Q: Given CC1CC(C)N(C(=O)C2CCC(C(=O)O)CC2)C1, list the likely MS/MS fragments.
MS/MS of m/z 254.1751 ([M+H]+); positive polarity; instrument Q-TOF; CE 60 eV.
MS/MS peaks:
# m/z (Th)  relative abundance
65.040  3
67.054  2
77.039  15
79.054  60
81.070  100
91.057  6
94.067  3
102.045  3
110.097  4
